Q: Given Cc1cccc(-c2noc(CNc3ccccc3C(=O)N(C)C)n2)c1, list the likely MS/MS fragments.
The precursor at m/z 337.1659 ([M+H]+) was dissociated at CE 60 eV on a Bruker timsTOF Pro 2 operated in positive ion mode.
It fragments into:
77.039 | 92%; 91.054 | 6%; 104.050 | 25%; 105.034 | 48%; 132.045 | 100%; 248.083 | 6%
Collision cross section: 179.2
